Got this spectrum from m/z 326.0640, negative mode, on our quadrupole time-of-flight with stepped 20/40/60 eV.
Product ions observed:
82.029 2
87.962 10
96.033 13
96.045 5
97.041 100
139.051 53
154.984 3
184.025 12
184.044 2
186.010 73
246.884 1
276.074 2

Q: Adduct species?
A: [M-H]-
Q: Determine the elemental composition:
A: C13H17N3O3S2
Q: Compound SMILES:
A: C(c1csc(CCC)n1)S(=O)CC(=O)Nc1cc(C)on1
Q: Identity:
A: N-(5-methyl-1,2-oxazol-3-yl)-2-[(2-propyl-1,3-thiazol-4-yl)methanesulfinyl]acetamide
